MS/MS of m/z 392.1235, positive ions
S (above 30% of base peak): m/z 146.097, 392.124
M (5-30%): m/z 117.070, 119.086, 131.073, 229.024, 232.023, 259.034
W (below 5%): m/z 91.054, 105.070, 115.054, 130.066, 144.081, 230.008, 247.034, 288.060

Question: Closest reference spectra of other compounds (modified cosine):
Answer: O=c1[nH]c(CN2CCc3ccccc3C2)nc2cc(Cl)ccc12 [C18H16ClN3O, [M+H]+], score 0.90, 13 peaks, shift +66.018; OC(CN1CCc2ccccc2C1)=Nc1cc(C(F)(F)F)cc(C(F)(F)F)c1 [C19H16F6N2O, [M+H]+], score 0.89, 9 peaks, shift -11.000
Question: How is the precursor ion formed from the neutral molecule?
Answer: [M+H]+
Question: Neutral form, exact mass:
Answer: 391.1155
Question: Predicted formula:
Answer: C22H18FN3OS
Question: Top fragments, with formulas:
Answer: 131.073 C9H9N+, 119.086 C9H11+, 117.070 C9H9+
Question: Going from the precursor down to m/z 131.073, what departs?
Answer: C13H10FN2OS
Question: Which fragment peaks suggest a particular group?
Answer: 91.054 = benzyl/tropylium
Question: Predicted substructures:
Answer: tertiary amine, benzene ring, thiophene, pyrimidine, aryl fluoride
Question: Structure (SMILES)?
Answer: O=c1[nH]c(CN2CCc3ccccc3C2)nc2cc(-c3ccc(F)cc3)sc12
Question: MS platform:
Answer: Bruker timsTOF Pro 2
Question: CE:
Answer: stepped 20/40/60 eV
Question: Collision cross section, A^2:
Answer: 197.6
